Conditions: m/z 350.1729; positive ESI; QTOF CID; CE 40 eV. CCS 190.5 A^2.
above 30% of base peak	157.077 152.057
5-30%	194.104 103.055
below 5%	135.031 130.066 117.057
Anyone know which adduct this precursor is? [M+H]+
Proposed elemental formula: C18H19N7O
What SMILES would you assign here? CC(C)n1cc(C#N)c(NC(=O)NCc2ncc(-c3ccccc3)[nH]2)n1
